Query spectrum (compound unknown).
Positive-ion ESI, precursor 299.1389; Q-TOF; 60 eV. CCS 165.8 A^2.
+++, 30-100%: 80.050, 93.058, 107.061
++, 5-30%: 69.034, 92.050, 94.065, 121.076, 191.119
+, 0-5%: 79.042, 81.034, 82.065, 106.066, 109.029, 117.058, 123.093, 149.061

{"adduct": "[M+H]+", "formula": "C17H18N2O3", "smiles": "CC1Oc2ccccc2OC1C(=O)N(C)Cc1ccncc1"}
